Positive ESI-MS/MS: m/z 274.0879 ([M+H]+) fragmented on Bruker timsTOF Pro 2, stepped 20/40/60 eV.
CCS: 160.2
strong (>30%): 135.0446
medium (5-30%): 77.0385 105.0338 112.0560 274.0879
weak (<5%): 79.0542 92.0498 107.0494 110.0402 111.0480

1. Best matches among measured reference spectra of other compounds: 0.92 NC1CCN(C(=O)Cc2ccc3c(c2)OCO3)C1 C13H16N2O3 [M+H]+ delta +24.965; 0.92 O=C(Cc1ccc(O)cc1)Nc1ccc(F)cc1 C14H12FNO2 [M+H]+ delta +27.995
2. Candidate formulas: C15H12FNO3 (+1.8 ppm), C15H15NO2S (-6.3 ppm), C7H17ClFN5OS (-7.4 ppm); 34 CHNOPSFCl formulas within 10 ppm
3. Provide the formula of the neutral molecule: C15H12FNO3
4. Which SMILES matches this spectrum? O=C(Cc1ccc2c(c1)OCO2)Nc1ccccc1F
